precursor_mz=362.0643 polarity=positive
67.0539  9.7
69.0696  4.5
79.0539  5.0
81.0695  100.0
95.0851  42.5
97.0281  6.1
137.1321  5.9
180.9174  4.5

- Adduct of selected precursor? [M+H]+
- Which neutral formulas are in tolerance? C15H20ClNO3S2 (-0.8 ppm), C13H20Cl2F2NO2P (-1.8 ppm), C24H11NOS (+2.5 ppm), C10H9F2N7O6 (-3.4 ppm), C8H8F5N7O4 (+3.4 ppm); 62 CHNOPSFCl formulas within 5 ppm
- Suggest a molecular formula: C15H20ClNO3S2
- Present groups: amide, sulfonamide, thiophene, aryl chloride
- Canonical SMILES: c1cc(Cl)c(S(=O)(=O)NC(=O)C2CCC3CCCCC3C2)s1
- Instrument: Orbitrap ID-X
- Which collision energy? NCE 60%
